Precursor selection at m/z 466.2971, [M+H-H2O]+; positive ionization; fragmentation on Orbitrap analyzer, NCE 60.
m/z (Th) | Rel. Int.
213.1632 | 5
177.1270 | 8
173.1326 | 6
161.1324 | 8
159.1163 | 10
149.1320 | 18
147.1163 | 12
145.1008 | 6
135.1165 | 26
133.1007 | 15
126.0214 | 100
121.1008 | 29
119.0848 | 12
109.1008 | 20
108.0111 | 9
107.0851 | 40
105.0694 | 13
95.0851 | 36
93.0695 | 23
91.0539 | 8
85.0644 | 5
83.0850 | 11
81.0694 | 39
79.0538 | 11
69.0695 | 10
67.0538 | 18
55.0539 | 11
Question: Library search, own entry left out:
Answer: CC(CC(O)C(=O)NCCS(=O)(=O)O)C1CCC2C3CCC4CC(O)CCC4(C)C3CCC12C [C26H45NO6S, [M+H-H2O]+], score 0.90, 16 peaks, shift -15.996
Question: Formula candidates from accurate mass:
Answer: C18H40F2N9O2P (-1.4 ppm), C24H44F3NO3S (+2.0 ppm), C26H45NO5S (-3.0 ppm), C20H43FN5O5P (+3.7 ppm); 37 CHNOPSFCl formulas within 5 ppm
Question: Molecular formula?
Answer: C26H45NO5S
Question: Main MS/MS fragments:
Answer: 126.0214 C2H8NO3S+; 107.0851 C8H11+; 81.0694 C6H9+
Question: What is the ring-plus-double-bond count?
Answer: 5
Question: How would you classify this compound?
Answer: Lipids and lipid-like molecules / Steroids and steroid derivatives
Question: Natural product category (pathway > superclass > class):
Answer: Terpenoids; Steroids
Question: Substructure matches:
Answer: amide, alcohol, sulfonic acid, steroid-type tetracycle
Question: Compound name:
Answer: Taurolithocholic acid
Question: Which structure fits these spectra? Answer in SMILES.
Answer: CC(CCC(=O)NCCS(=O)(=O)O)C1CCC2C3CCC4CC(O)CCC4(C)C3CCC12C
Question: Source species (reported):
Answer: Homo sapiens
